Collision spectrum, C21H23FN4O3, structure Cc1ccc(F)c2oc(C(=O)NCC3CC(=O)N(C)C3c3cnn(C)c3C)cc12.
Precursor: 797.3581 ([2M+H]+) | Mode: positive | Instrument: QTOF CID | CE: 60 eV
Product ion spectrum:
BIG PEAKS [30-100%] at m/z 206.1295; 110.0608.
MID-SIZE PEAKS [5-30%] at m/z 175.0874; 194.1280; 149.1072.
